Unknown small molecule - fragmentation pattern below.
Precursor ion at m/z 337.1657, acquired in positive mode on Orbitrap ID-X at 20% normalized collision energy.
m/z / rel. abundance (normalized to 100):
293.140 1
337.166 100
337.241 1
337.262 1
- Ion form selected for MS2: [M+H]+
- Based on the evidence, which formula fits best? C19H20N4O2
- What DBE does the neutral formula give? 12
- Does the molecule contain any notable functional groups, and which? benzene ring, pyridine, morpholine
- Annotated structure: Cc1ccc(Cc2nc(-c3ccnc(N4CCOCC4)c3)no2)cc1
- Name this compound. 4-(4-{5-[(4-METHYLPHENYL)METHYL]-1,2,4-OXADIAZOL-3-YL}PYRIDIN-2-YL)MORPHOLINE
